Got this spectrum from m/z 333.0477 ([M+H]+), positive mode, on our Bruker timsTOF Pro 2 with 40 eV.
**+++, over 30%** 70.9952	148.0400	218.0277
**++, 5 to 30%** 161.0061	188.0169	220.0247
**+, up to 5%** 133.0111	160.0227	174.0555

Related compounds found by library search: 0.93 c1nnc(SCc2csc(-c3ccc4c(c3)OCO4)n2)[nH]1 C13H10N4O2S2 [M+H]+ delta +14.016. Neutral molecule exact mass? 332.0402. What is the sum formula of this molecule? C14H12N4O2S2. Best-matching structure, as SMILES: C(Sc1nncn1C)c1csc(-c2ccc3c(c2)OCO3)n1.
